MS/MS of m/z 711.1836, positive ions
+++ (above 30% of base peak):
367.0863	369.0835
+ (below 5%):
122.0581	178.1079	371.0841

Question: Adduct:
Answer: [2M+Na]+
Question: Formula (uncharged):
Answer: C15H21ClN2O3S
Question: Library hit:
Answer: 1-[(2-chlorophenyl)methanesulfonyl]-N-ethylpiperidine-3-carboxamide
Question: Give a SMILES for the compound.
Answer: C1CCC(C(=O)NCC)CN1S(=O)(=O)Cc1ccccc1Cl
Question: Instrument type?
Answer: Bruker timsTOF Pro 2
Question: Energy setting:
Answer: 20/40/60 eV combined
Question: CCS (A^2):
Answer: 253.3
